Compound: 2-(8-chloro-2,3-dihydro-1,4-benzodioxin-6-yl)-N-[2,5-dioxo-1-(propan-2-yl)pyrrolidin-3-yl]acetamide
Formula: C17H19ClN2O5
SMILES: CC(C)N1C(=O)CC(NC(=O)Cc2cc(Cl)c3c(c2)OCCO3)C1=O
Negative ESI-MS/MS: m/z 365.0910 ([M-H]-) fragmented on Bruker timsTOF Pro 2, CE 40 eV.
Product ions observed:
big peaks, above 30% of base peak: m/z 154.9901 [C7H4ClO2-] 337.0591 [C15H14ClN2O5-]
mid-size peaks, 5-30%: m/z 111.0555 [C5H7N2O-] 118.0300 147.0089 [C8H3O3-] 181.0612 [C8H9N2O3-] 181.0644 183.0222 [C9H8ClO2-] 197.9950 [C8H5ClNO3-] 216.0262 337.0790
Ion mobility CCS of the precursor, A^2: 191.2
